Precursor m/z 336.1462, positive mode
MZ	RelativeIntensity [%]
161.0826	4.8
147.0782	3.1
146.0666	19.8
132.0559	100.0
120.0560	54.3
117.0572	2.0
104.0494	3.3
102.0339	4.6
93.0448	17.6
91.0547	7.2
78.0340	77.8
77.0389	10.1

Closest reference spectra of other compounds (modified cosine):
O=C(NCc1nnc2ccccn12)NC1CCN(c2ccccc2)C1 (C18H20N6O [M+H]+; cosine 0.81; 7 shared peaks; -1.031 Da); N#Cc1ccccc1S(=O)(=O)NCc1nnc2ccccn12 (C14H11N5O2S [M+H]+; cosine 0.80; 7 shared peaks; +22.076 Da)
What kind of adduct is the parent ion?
[M+H]+
Which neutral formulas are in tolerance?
C9H19FN9O2P (+1.8 ppm), C18H17N5O2 (+2.1 ppm), C12H21F4NO5 (+10.0 ppm); 50 CHNOPSFCl formulas within 10 ppm
Top-ranked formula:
C18H17N5O2
Report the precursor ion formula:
C18H18N5O2+
Fragment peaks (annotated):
132.0559 C7H6N3+, 120.0560 C6H6N3+, 78.0340 C5H4N+
Structurally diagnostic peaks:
77.0389 = phenyl
Functional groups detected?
amide; nitrile; benzene ring; pyridine
Identify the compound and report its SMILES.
CC(Oc1ccccc1C#N)C(=O)N(C)Cc1nnc2ccccn12
Instrument:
Bruker timsTOF Pro 2
Energy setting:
60 eV
Collision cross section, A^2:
171.5
